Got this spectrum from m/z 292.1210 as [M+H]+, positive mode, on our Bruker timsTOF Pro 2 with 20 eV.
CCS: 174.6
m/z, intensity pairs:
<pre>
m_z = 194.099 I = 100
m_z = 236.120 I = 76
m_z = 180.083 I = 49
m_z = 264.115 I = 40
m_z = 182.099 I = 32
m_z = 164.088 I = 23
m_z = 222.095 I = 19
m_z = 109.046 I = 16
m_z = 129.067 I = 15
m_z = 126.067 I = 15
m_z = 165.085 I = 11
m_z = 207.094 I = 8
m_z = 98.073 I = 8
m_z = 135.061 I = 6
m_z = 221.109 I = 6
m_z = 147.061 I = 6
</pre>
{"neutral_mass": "291.1132", "precursor_ion": "C13H15FN5O2+", "fragments": "194.099 C11H13FNO+, 182.099 C10H13FNO+, 180.083 C10H11FNO+", "diagnostic_ions": "109.046 = fluorobenzyl", "formula": "C13H14FN5O2", "rdbe": "9", "groups": "amide; benzene ring; morpholine; aryl fluoride", "smiles": "O=C(Cn1cnnn1)N1CCOC(c2ccc(F)cc2)C1", "name": "1-[2-(4-fluorophenyl)morpholin-4-yl]-2-(1H-1,2,3,4-tetrazol-1-yl)ethan-1-one"}
